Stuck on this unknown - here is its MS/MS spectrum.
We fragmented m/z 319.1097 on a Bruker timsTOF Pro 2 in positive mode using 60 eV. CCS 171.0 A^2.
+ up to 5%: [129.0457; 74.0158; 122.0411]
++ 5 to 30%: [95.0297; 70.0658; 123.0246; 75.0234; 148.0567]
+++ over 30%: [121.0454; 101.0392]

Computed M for [M+H]+: 319.1097 - 1.0073 = 318.1024
Elemental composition C16H15FN2O4 (+2.6 ppm, RDBE 10), picked from 67 formulas within 10 ppm.
How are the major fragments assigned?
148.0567 C9H7FN+, loss of C7H9NO4
95.0297 C6H4F+, loss of C10H12N2O4
75.0234 C6H3+, loss of C10H13FN2O4
70.0658 C4H8N+, loss of C12H8FNO4; pyrrolinium (proline/pyrrolidine immonium)
Cleavage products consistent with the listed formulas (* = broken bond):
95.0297 *c1ccc(F)cc1
75.0234 *c1ccc(*)cc1
70.0658 *C1CCCN1*
Note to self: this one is O=C(O)C1CCCN1C(=O)Cc1coc(-c2ccc(F)cc2)n1, C16H15FN2O4.
The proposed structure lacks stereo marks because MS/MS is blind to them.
